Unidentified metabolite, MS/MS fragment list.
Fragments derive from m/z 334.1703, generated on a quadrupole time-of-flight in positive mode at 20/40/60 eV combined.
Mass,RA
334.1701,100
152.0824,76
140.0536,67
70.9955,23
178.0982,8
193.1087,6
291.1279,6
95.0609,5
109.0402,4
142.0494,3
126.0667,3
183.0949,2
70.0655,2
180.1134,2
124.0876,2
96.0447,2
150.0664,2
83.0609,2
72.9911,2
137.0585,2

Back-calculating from [M+H]+, 334.1703 - 1.0073 yields a neutral mass of 333.1630 Da.
Mass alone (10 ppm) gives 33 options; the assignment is C16H23N5OS, error +2.1 ppm, RDBE 8.
Fragments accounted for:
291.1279 C14H19N4OS+, loss of C2H5N
193.1087 C9H13N4O+, loss of C7H11NS
178.0982 C9H12N3O+, loss of C7H12N2S
152.0824 C7H10N3O+, loss of C9H14N2S
140.0536 C7H10NS+, loss of C9H14N4O
Annotation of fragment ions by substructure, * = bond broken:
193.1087 *N1CCN(c2nccc(OC)n2)CC1
178.0982 *CCN(CC*)c1nccc(OC)n1
140.0536 *Cc1csc(C(C)C)n1
Correct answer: COc1ccnc(N2CCN(Cc3csc(C(C)C)n3)CC2)n1 with formula C16H23N5OS
